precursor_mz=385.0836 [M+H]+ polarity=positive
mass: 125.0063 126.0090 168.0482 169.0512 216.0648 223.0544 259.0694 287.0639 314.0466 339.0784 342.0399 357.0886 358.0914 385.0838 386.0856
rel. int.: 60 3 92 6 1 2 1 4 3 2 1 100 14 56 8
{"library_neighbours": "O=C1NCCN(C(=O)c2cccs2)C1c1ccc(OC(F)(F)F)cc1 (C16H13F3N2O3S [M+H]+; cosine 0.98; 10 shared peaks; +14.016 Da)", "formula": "C17H15F3N2O3S", "fragments": "357.0886 C16H16F3N2O2S+, 314.0466 C14H11F3NO2S+, 287.0639 C12H10F3N2O3+, 168.0482 C8H10NOS+", "smiles": "Cc1ccc(C(=O)N2CCNC(=O)C2c2ccc(OC(F)(F)F)cc2)s1", "instrument": "Bruker timsTOF Pro 2", "collision_energy": "20 eV", "ccs": "185.9"}
